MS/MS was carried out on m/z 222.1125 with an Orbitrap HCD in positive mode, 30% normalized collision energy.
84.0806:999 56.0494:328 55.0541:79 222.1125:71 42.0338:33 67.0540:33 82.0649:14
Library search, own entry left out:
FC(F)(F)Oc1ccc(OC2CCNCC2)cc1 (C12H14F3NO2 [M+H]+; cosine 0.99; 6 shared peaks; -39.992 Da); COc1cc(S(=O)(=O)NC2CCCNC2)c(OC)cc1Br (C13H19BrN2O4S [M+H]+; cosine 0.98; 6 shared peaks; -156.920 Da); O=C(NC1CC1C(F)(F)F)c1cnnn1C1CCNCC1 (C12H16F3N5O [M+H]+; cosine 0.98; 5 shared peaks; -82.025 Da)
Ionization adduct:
[M+H]+
What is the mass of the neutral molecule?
221.1052
So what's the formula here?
C12H15NO3
Diagnostic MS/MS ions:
84.0806 = tetrahydropyridinium (piperidine type)
Substructures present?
carboxylic acid; secondary amine; benzene ring; piperidine
What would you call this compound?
4-(4-piperidinyloxy)benzoic acid
Proposed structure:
O=C(O)c1ccc(OC2CCNCC2)cc1
